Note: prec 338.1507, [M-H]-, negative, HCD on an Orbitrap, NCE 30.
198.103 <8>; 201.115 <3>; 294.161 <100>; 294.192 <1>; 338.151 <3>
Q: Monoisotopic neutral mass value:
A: 339.1583
Q: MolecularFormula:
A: C19H21N3O3
Q: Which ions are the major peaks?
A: 294.161 C18H20N3O-; 198.103 C12H12N3-
Q: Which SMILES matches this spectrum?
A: O=C(O)c1cccc(NCc2cccc(NC(=O)C3CCCC3)c2)n1
